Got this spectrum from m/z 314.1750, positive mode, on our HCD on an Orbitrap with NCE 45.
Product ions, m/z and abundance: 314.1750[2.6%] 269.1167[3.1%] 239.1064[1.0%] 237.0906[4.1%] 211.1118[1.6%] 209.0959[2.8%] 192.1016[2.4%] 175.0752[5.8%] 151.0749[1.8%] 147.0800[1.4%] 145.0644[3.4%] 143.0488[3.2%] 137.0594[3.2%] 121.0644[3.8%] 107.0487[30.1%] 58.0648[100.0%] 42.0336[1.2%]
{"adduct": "[M]+", "formula": "C19H24NO3+", "smiles": "COc1cc2c(cc1O)C(Cc1ccc(O)cc1)[N+](C)(C)CC2", "name": "Magnocurarine"}
